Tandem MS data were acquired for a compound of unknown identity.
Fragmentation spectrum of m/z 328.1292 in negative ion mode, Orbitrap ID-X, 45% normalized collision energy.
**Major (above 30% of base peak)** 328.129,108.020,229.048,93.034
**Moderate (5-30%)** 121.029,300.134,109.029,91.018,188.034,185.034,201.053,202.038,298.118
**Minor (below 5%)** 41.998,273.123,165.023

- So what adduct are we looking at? [M-H]-
- Write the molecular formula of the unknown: C17H19N3O4
- Connectivity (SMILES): O=C(Nc1cnn(CC2CCOCC2)c1)c1ccc2c(c1)OCO2
